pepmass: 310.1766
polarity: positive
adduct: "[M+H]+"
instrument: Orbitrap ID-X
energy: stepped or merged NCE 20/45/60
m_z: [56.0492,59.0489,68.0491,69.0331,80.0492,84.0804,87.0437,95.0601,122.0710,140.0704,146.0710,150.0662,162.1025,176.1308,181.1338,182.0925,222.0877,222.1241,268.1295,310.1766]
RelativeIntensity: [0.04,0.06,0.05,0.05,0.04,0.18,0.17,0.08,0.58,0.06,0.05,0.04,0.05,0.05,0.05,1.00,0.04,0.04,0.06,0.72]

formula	C15H23N3O4
fragments	268.1295 C12H18N3O4+; 182.0925 C8H12N3O2+; 162.1025 C9H12N3+; 146.0710 C8H8N3+; 122.0710 C6H8N3+; 87.0437 C4H7O2+; 69.0331 C4H5O+; 59.0489 C3H7O+
groups	ester, methoxy
smiles	n1nc2n(c1C1(OC(C)C)CCOC1)CCC(C(=O)OC)C2
